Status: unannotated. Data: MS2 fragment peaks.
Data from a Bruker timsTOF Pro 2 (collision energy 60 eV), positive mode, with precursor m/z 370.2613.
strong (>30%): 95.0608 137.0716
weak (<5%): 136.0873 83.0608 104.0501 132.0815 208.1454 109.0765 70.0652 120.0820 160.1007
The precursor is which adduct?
[M+H]+
Monoisotopic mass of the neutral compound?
369.2529
Looking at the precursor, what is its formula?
C21H32N5O+
Give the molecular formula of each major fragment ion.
137.0716 C7H9N2O+, 136.0873 C7H10N3+, 95.0608 C5H7N2+, 83.0608 C4H7N2+
Give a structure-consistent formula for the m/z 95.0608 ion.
C5H7N2+
If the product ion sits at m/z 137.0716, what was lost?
C14H23N3
Molecular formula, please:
C21H31N5O
Hydrogen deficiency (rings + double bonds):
9
Functional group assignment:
amide, tertiary amine, aniline nitrogen, benzene ring, piperazine, pyrazole
Elucidated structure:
C(CC(=O)NC(C)CCN1CCN(c2ccccc2)CC1)c1cnn(C)c1
